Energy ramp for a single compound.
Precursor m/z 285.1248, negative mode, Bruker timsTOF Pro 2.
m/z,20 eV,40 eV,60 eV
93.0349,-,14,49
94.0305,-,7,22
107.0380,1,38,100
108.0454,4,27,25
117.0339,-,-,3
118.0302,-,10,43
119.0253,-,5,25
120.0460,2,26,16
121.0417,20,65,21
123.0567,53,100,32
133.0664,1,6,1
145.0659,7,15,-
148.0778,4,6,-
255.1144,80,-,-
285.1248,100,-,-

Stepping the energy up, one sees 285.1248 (C16H17N2O3-) lose its lead to 107.0380 (C6H5NO-).
{"adduct": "[M-H]-", "fragments": "255.1144 C15H15N2O2-, 145.0659 C10H9O-, 123.0567 C6H7N2O-, 121.0417 C6H5N2O-, 120.0460 C7H6NO-, 118.0302 C7H4NO-, 108.0454 C6H6NO-, 107.0380 C6H5NO-", "formula": "C16H18N2O3", "smiles": "OCC1(NCc2ncccc2O)CCOc2ccccc21", "name": "2-({[4-(hydroxymethyl)-3,4-dihydro-2H-1-benzopyran-4-yl]amino}methyl)pyridin-3-ol"}
